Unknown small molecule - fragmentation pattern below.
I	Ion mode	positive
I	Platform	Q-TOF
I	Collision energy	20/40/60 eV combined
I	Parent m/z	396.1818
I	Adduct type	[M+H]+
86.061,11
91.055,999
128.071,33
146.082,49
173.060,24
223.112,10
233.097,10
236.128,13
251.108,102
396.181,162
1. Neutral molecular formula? C23H25NO5
2. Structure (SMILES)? c1ccccc1COc1ccc(C2CC2C(=O)N2CCOC(CC(=O)O)C2)cc1
